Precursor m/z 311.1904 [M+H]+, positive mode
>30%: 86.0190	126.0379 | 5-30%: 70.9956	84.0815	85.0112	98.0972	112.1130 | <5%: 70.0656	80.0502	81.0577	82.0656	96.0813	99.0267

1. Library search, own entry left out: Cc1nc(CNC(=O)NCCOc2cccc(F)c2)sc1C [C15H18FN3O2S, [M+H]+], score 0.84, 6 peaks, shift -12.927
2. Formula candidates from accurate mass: C15H26N4OS (+1.3 ppm), C13H31N2O2PS (-4.1 ppm), C14H31ClN2OS (-4.6 ppm), C14H30O5S (+5.6 ppm); 20 CHNOPSFCl formulas within 10 ppm
3. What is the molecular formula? C15H26N4OS
4. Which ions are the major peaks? 126.0379 C6H8NS+, 112.1130 C7H14N+, 98.0972 C6H12N+, 84.0815 C5H10N+, 82.0656 C5H8N+, 81.0577 C5H7N+
5. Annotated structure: Cc1nc(CNC(=O)N(C)CC2(N(C)C)CCC2)sc1C
6. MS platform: Bruker timsTOF Pro 2
7. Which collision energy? 60 eV
8. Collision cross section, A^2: 178.9
